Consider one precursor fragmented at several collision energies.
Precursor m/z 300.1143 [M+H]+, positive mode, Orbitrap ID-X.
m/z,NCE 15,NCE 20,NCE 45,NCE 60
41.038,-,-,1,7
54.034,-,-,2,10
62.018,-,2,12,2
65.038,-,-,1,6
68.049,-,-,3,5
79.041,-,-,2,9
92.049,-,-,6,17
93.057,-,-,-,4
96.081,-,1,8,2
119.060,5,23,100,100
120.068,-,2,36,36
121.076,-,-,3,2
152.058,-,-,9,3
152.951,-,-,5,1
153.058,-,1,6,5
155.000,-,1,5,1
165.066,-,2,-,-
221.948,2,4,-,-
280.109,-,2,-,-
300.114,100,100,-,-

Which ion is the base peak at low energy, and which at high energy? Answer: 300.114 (C16H15FN3O2+) and 119.060 (C7H7N2+), respectively.
1. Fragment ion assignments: 120.068 C7H8N2+; 119.060 C7H7N2+
2. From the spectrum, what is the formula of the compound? C16H14FN3O2
3. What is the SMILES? O=C(c1ccnc(C2CC2)n1)N1CCOc2cccc(F)c21
